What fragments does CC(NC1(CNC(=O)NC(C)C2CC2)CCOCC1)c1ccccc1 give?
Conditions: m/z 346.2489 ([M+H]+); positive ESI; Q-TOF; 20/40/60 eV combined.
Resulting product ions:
peak 77.0388 13
peak 79.0547 14
peak 84.0810 10
peak 86.0968 14
peak 97.0655 47
peak 105.0706 100
peak 114.0923 36
peak 131.1189 49
peak 157.0979 18
peak 225.1605 40
peak 242.1870 54
peak 346.2496 41
